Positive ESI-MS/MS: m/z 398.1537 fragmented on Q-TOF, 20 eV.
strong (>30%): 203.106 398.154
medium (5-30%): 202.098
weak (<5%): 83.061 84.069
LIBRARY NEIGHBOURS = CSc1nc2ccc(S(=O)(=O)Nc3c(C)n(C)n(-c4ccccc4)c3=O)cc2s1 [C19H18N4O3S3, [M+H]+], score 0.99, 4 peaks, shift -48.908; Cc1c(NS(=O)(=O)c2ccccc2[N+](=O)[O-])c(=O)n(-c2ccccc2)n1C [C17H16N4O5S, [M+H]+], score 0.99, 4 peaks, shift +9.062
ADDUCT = [M+H]+
NEUTRAL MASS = 397.1460
FORMULA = C21H23N3O3S
SMILES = Cc1c(NS(=O)(=O)c2ccc3c(c2)CCCC3)c(=O)n(-c2ccccc2)n1C
